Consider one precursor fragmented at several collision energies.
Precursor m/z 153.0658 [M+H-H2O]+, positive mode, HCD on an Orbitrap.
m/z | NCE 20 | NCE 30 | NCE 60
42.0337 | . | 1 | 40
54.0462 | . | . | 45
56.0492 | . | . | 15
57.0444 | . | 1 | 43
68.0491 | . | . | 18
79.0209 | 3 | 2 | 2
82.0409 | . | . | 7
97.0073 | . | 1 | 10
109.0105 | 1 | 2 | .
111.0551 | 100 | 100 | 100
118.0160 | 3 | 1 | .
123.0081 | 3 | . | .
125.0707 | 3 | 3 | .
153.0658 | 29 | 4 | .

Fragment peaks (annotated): 111.0551 C5H7N2O+; 68.0491 C4H6N+; 57.0444 C2H5N2+; 56.0492 C3H6N+; 54.0462 C4H6+; 42.0337 C2H4N+. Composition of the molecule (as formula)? C7H10N2O3. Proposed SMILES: CC1=NNC(=O)C1CCC(=O)O.
